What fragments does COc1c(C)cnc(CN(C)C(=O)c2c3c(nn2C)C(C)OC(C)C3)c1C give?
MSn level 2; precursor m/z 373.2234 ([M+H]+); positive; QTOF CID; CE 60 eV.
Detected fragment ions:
Big peaks, 30-100%: 149.0719 [C8H9N2O+]
Mid-size peaks, 5-30%: 120.0815 [C8H10N+],80.0499,93.0705,77.0391,150.0922 [C9H12NO+],91.0548 [C7H7+],94.0662 [C6H8N+]
Small peaks, 0-5%: 121.0770 [C7H9N2+]
CCS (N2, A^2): 197.7
